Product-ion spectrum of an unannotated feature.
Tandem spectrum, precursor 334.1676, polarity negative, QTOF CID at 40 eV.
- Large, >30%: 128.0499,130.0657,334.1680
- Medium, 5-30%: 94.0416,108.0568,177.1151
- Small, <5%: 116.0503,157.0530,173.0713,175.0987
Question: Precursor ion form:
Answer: [M-H]-
Question: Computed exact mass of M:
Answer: 335.1746
Question: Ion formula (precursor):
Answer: C19H20N5O-
Question: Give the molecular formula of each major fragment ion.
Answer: 177.1151 C9H13N4-, 130.0657 C9H8N-, 128.0499 C9H6N-, 108.0568 C5H6N3-, 94.0416 C4H4N3-
Question: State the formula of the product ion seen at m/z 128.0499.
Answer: C9H6N-
Question: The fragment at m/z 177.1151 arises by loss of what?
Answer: C10H7NO
Question: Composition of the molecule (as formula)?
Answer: C19H21N5O
Question: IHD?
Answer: 12
Question: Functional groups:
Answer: amide, aniline nitrogen, benzene ring, indole, piperidine, pyrimidine
Question: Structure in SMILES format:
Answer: O=C(Cc1c[nH]c2ccccc12)NC1CCCN(c2ncccn2)C1
